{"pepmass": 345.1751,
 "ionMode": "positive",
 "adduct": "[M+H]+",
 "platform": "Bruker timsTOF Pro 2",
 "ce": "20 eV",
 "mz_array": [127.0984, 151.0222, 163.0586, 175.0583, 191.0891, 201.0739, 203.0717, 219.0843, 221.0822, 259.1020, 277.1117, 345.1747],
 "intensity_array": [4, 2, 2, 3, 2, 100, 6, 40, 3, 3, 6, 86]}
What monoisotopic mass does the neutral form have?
344.1671
Looking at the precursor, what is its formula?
C18H25N4OS+
For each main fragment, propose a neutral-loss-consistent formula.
277.1117 C13H17N4OS+; 219.0843 C13H15OS+; 201.0739 C13H13S+
Can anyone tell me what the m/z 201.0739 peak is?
C13H13S+
What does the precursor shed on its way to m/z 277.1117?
C5H8
Molecular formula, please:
C18H24N4OS
How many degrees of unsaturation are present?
9
Structural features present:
amide, thioether, benzene ring
What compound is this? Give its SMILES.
CCn1cnnc1CNC(=O)c1cc(C)ccc1SC1CCCC1
